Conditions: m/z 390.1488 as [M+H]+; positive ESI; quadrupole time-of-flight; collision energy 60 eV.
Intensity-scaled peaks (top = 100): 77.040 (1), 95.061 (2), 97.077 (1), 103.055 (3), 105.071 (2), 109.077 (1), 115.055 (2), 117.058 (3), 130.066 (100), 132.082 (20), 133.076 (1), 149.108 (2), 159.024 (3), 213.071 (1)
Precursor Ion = C19H24N3O4S+
Formula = C19H23N3O4S
Rdbe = 10
Groups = carboxylic acid, sulfonamide, benzene ring, imidazole
Smiles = CCc1nc(S(=O)(=O)N2Cc3ccccc3CC2C(=O)O)cn1CC1CC1
